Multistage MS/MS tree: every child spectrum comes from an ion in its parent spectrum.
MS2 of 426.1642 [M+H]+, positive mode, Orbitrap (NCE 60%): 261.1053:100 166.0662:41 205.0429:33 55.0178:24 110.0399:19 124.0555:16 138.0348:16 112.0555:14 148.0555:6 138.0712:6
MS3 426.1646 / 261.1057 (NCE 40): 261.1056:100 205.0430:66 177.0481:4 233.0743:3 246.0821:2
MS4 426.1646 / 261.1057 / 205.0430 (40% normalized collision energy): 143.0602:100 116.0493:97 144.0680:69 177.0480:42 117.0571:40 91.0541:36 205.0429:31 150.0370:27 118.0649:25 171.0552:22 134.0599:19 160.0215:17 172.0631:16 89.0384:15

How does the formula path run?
C23H25FN3O2S+, minus C9H8FNO gives C14H17N2OS+, minus C4H8 gives C10H9N2OS+
Q: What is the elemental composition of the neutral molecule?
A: C23H24FN3O2S
Q: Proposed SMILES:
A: CCc1c(C#N)c(SCCC(=O)Nc2ccc(F)cc2)nc2c1C(=O)CC(C)(C)C2
